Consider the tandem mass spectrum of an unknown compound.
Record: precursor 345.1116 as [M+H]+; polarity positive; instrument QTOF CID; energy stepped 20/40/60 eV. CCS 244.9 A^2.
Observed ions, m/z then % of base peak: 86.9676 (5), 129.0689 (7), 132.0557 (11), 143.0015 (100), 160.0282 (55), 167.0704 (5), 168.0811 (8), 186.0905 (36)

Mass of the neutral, [M+H]+ basis: 345.1116 - 1.0073 = 344.1043 Da
Accurate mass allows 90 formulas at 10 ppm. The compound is C17H17ClN4O2 (+0.9 ppm, 11 rings plus double bonds).
Breaking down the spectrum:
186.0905 C12H12NO+, loss of C5H6ClN3O
168.0811 C12H10N+, loss of C5H8ClN3O2
160.0282 C5H7ClN3O+, loss of C12H11NO
143.0015 C5H4ClN2O+, loss of C12H14N2O
129.0689 C10H9+, loss of C7H9ClN4O2
Identification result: 4-chloro-N-[4-(3-cyanophenyl)oxan-4-yl]-1-methyl-1H-pyrazole-3-carboxamide (C17H17ClN4O2) with SMILES Cn1cc(Cl)c(C(=O)NC2(c3cccc(C#N)c3)CCOCC2)n1.
